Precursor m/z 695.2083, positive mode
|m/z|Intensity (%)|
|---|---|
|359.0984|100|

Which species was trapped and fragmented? [2M+Na]+. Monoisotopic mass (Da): 336.1086. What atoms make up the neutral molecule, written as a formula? C17H15F3N2O2. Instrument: Bruker timsTOF Pro 2. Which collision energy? 20/40/60 eV combined. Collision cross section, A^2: 253.8.
